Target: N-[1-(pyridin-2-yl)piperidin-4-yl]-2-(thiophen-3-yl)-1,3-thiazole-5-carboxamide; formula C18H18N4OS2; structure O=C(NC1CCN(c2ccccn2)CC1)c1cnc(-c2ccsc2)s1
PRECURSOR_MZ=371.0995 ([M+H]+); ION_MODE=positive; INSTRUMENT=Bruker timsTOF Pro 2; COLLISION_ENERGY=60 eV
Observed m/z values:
mz_values = np.array([78.0342, 107.0611, 122.0066, 133.0770, 138.9678, 145.0768, 161.1085, 165.9789, 193.9735])
intensity_values = np.array([152, 555, 117, 166, 35, 23, 20, 1000, 63])
CCS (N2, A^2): 192.9
